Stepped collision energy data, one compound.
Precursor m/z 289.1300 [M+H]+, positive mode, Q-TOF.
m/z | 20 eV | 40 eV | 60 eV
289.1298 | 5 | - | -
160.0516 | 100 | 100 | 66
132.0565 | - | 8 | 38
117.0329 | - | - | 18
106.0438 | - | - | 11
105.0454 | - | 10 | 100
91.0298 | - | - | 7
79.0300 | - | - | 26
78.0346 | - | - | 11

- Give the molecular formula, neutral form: C14H16N4O3
- Candidate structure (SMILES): C1CC(C)(C(=O)O)CN1C(=O)c1c(C)nn2cccnc12
